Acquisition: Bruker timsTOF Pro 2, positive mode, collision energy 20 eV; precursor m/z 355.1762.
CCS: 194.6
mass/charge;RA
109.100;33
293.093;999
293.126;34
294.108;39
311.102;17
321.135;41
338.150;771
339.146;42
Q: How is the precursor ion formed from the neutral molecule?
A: [M+NH4]+
Q: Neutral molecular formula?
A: C19H19N3O3
Q: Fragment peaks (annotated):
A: 338.150 C19H20N3O3+, 293.093 C17H13N2O3+
Q: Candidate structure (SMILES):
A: CCNC(=O)c1cccc(CNC(=O)c2ccc3c(c2)CC(=O)N3)c1
